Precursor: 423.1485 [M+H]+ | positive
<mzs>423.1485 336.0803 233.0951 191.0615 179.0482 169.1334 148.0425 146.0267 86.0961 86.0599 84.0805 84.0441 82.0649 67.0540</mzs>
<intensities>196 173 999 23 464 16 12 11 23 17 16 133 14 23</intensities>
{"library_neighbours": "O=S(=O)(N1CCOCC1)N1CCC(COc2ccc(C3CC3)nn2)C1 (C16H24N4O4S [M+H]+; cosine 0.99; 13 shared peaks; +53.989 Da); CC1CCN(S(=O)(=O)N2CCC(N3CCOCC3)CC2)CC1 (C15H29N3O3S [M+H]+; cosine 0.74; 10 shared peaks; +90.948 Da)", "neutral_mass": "422.1424", "formula": "C19H23FN4O4S", "fragments": "233.0951 C9H17N2O3S+; 179.0482 C5H11N2O3S+; 84.0441 C4H6NO+", "rdbe": "10", "smiles": "O=S(=O)(N1CCOCC1)N1CCC(COc2ccc(-c3cccc(F)c3)nn2)C1", "instrument": "Orbitrap ID-X", "collision_energy": "NCE 20%"}
